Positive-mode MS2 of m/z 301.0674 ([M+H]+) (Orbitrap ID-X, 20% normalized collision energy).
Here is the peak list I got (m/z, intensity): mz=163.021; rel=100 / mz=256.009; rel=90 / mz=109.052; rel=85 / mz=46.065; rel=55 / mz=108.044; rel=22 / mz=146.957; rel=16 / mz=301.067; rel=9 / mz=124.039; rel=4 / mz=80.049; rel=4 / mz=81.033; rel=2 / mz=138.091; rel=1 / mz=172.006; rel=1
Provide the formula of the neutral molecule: C12H16N2O3S2. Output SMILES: CN(C)C(CNS(=O)(=O)c1cccs1)c1ccco1.
